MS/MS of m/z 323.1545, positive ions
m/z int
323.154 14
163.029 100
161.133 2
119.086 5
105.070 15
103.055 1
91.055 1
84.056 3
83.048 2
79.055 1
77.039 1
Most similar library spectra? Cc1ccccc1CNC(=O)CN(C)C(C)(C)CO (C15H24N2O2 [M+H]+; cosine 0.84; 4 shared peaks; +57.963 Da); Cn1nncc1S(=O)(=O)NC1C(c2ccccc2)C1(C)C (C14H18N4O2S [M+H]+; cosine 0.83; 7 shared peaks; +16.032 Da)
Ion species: [M+H]+
Which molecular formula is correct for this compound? C15H22N4O2S
Functional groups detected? sulfonamide, benzene ring
What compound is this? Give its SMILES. c1ccc(C(NS(=O)(=O)c2cnnn2C)C(C)(C)C)c(C)c1
Instrument: Bruker timsTOF Pro 2
Collision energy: 20/40/60 eV combined
CCS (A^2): 172.1
